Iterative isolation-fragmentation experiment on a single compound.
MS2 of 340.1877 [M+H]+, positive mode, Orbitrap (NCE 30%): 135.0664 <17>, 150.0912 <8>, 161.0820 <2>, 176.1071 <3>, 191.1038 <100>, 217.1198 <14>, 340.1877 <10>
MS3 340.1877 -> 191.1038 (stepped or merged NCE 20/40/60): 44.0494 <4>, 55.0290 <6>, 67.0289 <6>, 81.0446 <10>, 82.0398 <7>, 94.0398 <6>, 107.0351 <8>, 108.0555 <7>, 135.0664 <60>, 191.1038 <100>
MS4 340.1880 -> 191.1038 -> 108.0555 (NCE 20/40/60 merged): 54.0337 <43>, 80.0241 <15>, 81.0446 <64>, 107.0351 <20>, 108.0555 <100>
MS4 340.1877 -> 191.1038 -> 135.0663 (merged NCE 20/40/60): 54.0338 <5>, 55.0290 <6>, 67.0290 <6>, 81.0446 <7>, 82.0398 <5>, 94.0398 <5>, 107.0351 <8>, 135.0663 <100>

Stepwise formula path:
C17H22N7O+ -(C9H11NO)-> C8H11N6+ -(C2H4N2)-> C6H7N4+
FORMULA	C17H21N7O
SMILES	CCn1nnc2c(N3CCN(c4ccccc4OC)CC3)ncnc21
